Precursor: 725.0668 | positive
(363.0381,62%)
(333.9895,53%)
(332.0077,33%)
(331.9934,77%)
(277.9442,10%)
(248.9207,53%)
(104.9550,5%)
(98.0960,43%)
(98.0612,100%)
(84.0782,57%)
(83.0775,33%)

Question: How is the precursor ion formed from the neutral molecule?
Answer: [2M+H]+
Question: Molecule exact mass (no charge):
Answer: 362.0300
Question: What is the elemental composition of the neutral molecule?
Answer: C13H19BrN2O3S
Question: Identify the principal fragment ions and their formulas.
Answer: 248.9207 C7H6BrO3S+; 98.0960 C6H12N+
Question: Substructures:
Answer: methoxy, secondary amine, sulfonamide, benzene ring, piperidine, aryl bromide
Question: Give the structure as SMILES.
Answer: c1(OC)ccc(Br)cc1S(=O)(=O)N1CCCC(NC)C1
Question: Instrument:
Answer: Bruker timsTOF Pro 2
Question: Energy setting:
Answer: 60 eV
Question: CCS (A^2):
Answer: 246.6
